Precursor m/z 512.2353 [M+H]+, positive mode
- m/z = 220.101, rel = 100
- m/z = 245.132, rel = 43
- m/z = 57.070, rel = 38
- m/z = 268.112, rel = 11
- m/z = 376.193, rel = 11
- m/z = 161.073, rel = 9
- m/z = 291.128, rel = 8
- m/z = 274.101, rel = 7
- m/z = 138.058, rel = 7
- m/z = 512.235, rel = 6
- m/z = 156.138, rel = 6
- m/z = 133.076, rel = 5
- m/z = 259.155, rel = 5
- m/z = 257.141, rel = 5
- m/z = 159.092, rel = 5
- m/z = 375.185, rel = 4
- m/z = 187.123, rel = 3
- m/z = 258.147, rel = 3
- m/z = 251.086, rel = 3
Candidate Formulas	C23H37N5O4S2 (-1.3 ppm), C23H40ClFNO6P (+2.8 ppm), C18H38ClF3N5O4P (-4.3 ppm), C21H42N3O5PS2 (-4.6 ppm); 136 CHNOPSFCl formulas within 5 ppm
Formula	C23H37N5O4S2
Precursor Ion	C23H38N5O4S2+
Fragments	291.128 C14H19N4OS+, 274.101 C14H16N3OS+, 268.112 C12H18N3O2S+, 138.058 C4H12NO2S+, 57.070 C4H9+
Class	Benzenoids > Benzene and substituted derivatives
Smiles	CCNCCS(=O)(=O)NCC1(c2ccccc2)SC(NC(=O)C(C)(C)C)=NN1C(=O)C(C)(C)C
Name	Litronesib
Instrument	Orbitrap ID-X
Collision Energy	NCE 20%
